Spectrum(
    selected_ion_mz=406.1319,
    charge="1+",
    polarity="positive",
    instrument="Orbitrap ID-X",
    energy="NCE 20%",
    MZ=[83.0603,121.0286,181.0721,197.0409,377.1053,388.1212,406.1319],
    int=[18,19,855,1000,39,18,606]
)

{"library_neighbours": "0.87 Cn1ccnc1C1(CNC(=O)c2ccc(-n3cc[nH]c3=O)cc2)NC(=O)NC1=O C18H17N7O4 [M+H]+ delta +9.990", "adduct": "[M+H]+", "candidate_formulas": "C18H17F2N5O4 (-0.6 ppm), C12H26F2N5O2PS2 (+3.1 ppm), C15H24ClF4N3OS (-4.6 ppm); 75 CHNOPSFCl formulas within 5 ppm", "formula": "C18H17F2N5O4", "smiles": "Cn1ccnc1C1(CNC(=O)c2ccc(OC3CC3(F)F)cc2)NC(=O)NC1=O"}
